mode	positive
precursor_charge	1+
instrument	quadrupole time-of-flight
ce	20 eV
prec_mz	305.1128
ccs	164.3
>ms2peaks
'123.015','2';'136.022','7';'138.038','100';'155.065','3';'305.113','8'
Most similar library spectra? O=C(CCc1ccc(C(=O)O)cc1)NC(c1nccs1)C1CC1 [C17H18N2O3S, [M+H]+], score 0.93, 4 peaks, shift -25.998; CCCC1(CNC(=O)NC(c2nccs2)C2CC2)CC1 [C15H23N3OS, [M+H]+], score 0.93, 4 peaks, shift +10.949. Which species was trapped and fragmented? [M+H]+. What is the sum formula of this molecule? C16H17FN2OS. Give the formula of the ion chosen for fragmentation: C16H18FN2OS+. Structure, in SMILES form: C(Cc1ccc(F)cc1)C(=O)NC(c1nccs1)C1CC1. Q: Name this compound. N-[cyclopropyl(1,3-thiazol-2-yl)methyl]-3-(4-fluorophenyl)propanamide.
